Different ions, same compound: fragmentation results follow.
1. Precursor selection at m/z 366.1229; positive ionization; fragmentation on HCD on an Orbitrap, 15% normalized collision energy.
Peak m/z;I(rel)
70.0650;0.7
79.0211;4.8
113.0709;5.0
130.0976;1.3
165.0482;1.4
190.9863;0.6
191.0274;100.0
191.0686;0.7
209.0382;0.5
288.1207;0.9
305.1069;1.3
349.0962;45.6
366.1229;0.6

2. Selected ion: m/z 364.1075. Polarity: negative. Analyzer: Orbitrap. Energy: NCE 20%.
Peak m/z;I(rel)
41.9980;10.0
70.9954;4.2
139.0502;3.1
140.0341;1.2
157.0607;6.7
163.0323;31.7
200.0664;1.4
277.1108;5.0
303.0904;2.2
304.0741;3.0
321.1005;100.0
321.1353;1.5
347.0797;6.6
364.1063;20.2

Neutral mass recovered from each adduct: 365.1156 from 366.1229 as [M+H]+; 365.1148 from 364.1075 as [M-H]-.
{"formula": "C15H19N5O4S", "fragments": "from the [M+H]+ precursor, 349.0962 C15H17N4O4S+; 191.0274 C9H7N2OS+; 113.0709 C5H9N2O+", "smiles": "NC(=O)NCCCC(NC(=O)c1sc(-n2cccc2)nc1C)C(=O)O", "name": "EiM08-09953"}
